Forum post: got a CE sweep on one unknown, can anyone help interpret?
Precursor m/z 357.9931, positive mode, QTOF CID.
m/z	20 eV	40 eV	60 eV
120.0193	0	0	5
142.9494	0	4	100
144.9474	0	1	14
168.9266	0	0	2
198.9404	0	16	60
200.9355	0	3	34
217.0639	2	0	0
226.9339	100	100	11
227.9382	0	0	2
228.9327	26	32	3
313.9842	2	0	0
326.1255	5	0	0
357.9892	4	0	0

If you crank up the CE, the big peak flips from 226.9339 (C8H4BrO3+) to 142.9494 (C5H4Br+).
1. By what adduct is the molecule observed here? [M+H]+
2. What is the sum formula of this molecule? C13H12BrNO6
3. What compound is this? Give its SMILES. O=C(O)C1CN(C(=O)c2cc(Br)c3c(c2)OCO3)CCO1
